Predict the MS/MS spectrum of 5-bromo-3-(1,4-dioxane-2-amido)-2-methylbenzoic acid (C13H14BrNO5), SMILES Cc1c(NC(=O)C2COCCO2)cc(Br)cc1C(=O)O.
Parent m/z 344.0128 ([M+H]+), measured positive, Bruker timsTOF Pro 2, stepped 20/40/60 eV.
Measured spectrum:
s 30-100%: 87.044 [C4H7O2+]
m 5-30%: 151.063 [C8H9NO2+], 229.982 [C8H9BrNO2+], 326.003 [C13H13BrNO4+], 344.013 [C13H15BrNO5+]
w 0-5%: 104.049 [C7H6N+], 105.057, 106.066 [C7H8N+], 107.073 [C7H9N+], 149.049 [C8H7NO2+]
CCS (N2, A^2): 171.2
